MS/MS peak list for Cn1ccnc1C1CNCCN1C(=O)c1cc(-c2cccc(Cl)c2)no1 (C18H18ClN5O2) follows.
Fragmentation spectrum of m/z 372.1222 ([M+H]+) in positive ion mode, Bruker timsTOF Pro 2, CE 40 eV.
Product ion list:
strong (>30%): 83.0607 [C4H7N2+] 97.0763 [C5H9N2+] 178.0059 [C9H5ClNO+]
medium (5-30%): 71.0607 [C3H7N2+] 95.0608 [C5H7N2+] 107.0608 [C6H7N2+] 109.0764 [C6H9N2+] 124.0875 [C6H10N3+] 136.0874 [C7H10N3+] 150.0110 [C8H5ClN+] 150.0665 [C7H8N3O+] 150.1030 [C8H12N3+] 177.1138 [C9H13N4+] 193.1088 [C9H13N4O+] 206.0004 [C10H5ClNO2+] 249.0428 [C12H10ClN2O2+] 276.0544 [C13H11ClN3O2+]
weak (<5%): 72.0449 [C3H6NO+] 290.0696 [C14H13ClN3O2+]
Collision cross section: 195.6
